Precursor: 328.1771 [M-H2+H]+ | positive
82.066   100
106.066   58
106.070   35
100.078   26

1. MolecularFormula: C17H23N5O2
2. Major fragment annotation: 106.066 C7H8N+, 100.078 C5H10NO+, 82.066 C5H8N+
3. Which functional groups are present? amide; methoxy; tertiary amine; pyridine; pyrrolidine; pyrazole
4. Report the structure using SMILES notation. COC1CC(C(=O)Nc2ccn(CCc3ccncc3)n2)N(C)C1
5. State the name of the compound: (2S,4S)-4-methoxy-1-methyl-N-{1-[2-(pyridin-4-yl)ethyl]-1H-pyrazol-3-yl}pyrrolidine-2-carboxamide
6. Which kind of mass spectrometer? Bruker timsTOF Pro 2
7. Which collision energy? 40 eV
8. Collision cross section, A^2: 166.3
